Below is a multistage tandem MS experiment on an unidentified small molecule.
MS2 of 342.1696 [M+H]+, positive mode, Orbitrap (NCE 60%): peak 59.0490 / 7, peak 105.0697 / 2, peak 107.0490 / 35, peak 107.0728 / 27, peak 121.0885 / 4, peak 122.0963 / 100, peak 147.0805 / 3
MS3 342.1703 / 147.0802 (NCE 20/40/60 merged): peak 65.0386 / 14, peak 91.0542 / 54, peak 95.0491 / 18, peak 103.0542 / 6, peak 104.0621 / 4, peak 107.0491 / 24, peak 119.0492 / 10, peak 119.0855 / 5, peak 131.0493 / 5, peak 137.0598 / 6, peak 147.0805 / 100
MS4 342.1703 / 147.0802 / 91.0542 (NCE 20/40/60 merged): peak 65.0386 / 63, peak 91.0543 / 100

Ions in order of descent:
C20H24NO4+, minus C10H13NO3 gives C10H11O+, minus C3H4O gives C7H7+
Formula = C20H23NO4
Name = Efaproxiral
Smiles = Cc1cc(C)cc(NC(=O)Cc2ccc(OC(C)(C)C(=O)O)cc2)c1
